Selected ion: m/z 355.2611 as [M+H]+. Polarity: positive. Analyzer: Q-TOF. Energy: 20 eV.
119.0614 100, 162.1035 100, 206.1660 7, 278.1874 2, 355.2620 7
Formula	C20H30N6
Precursor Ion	C20H31N6+
Smiles	CCN1CCCC(CN(C)Cc2cc(C#N)n(C)c2)C1c1cnn(C)c1
